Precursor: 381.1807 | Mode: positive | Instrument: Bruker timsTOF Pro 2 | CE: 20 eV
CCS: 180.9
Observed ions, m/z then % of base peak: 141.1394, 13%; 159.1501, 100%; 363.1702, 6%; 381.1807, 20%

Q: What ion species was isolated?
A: [M+H]+
Q: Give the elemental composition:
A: C17H25ClN6O2
Q: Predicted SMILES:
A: N(CCc1cnc2c(Cl)cnn2c1)C(=O)N1CCN(CC(C)(C)O)CC1
Q: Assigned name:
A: N-(2-{3-chloropyrazolo[1,5-a]pyrimidin-6-yl}ethyl)-4-(2-hydroxy-2-methylpropyl)piperazine-1-carboxamide
